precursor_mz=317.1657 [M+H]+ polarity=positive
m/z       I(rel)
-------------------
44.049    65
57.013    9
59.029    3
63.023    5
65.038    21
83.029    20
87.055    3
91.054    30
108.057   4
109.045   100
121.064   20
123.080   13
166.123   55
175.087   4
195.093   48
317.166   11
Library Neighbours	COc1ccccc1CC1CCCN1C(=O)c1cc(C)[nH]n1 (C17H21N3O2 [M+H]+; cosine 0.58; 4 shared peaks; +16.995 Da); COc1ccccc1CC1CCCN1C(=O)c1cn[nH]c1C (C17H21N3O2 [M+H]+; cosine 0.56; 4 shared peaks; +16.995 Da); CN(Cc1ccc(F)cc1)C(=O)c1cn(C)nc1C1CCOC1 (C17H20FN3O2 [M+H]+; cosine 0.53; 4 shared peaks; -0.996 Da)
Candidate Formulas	C18H21FN2O2 (-0.9 ppm), C10H25FN4O4S (+1.2 ppm), C21H20N2O (+2.7 ppm), C11H18F2N8O (+4.0 ppm), C15H22F2N2O3 (-4.5 ppm); 18 CHNOPSFCl formulas within 5 ppm
Formula	C18H21FN2O2
Smiles	Cc1cc(C)cc(OCCNC(=O)NCc2ccc(F)cc2)c1
Instrument	Orbitrap ID-X, MSn scans merged into one pseudo-MS2
Collision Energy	merged NCE 15/20/30/40/60
